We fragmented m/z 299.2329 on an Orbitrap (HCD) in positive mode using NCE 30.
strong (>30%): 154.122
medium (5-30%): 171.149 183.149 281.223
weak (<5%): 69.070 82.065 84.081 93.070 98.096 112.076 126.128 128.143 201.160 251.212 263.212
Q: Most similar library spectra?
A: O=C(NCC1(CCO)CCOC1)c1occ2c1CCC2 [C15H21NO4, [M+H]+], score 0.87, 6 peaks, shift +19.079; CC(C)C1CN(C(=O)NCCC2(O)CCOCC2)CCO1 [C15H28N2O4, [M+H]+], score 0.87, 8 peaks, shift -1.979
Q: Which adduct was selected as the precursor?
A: [M+H]+
Q: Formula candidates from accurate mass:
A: C16H30N2O3 (-0.1 ppm)
Q: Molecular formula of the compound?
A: C16H30N2O3
Q: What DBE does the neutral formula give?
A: 3
Q: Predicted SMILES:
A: CC1(C)CCCN(C(=O)NCCC2(O)CCOCC2)CC1
